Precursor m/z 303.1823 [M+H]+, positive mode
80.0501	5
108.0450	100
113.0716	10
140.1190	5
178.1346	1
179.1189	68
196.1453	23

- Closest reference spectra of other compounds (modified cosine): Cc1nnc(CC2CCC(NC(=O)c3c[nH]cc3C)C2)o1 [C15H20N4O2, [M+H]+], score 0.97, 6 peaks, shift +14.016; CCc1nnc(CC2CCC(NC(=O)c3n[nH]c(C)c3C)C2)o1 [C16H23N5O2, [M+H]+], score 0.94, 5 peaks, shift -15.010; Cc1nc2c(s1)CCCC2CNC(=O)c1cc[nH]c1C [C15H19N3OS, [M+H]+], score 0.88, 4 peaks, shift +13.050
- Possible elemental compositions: C13H23FN4O3 (-1.3 ppm), C16H22N4O2 (+2.5 ppm), C11H23ClN8 (+5.3 ppm); 16 CHNOPSFCl formulas within 10 ppm
- Molecular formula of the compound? C16H22N4O2
- Index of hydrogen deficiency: 8
- Structure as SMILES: CCc1nnc(CC2CCC(NC(=O)c3c[nH]cc3C)C2)o1
- Library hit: N-[(1S,3R)-3-[(5-ethyl-1,3,4-oxadiazol-2-yl)methyl]cyclopentyl]-4-methyl-1H-pyrrole-3-carboxamide
- MS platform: Bruker timsTOF Pro 2
- Which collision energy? 40 eV
- CCS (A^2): 172.1
